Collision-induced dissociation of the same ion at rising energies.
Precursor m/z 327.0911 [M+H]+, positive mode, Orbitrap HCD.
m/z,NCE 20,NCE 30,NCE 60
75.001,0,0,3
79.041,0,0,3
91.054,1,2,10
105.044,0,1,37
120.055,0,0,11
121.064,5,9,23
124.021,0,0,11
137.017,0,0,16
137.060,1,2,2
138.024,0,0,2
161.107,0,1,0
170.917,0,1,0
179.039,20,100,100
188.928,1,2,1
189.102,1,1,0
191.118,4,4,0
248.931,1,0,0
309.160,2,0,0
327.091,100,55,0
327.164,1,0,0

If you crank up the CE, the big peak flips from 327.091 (C16H15N4O2S+) to 179.039 (C7H7N4S+).
{"formula": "C16H14N4O2S", "smiles": "COc1ccc(CC(=O)Nc2nnc(-c3cccnc3)s2)cc1", "name": "EiM08-38386"}
